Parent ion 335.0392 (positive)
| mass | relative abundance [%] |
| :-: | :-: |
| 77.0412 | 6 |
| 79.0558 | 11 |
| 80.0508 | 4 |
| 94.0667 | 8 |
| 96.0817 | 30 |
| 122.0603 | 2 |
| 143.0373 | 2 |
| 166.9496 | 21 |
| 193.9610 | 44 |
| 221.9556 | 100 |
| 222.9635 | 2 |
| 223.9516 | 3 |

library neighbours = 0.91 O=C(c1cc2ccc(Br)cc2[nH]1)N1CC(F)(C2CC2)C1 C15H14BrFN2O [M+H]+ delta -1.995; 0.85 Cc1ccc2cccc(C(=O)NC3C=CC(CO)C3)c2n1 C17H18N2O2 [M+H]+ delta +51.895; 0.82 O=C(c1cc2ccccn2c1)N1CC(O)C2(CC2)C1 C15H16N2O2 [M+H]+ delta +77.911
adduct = [M+H]+
formula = C15H15BrN2O2
fragments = 221.9556 C9H5BrNO+; 193.9610 C8H5BrN+; 96.0817 C6H10N+; 94.0667 C6H8N+; 79.0558 C6H7+
groups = amide; alcohol; benzene ring; indole; pyrrolidine; aryl bromide
name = 5-(4-bromo-1H-indole-2-carbonyl)-5-azaspiro[2.4]heptan-7-ol
smiles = O=C(c1cc2c(Br)cccc2[nH]1)N1CC(O)C2(CC2)C1
instrument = Bruker timsTOF Pro 2
collision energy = 40 eV
ccs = 172.3
